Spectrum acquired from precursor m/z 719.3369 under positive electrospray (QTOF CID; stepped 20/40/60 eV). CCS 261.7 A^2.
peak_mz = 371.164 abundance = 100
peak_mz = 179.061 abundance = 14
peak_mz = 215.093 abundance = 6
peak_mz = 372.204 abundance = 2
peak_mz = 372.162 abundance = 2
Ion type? [2M+Na]+
Candidate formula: C16H24N6OS
Ion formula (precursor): C32H48N12NaO2S2+
Main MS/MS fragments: 215.093 C11H11N4O+; 179.061 C7H12N2NaS+
Compound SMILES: CCc1nc2n(n1)CCCC2NC(=O)NC(CC)c1ncc(C)s1
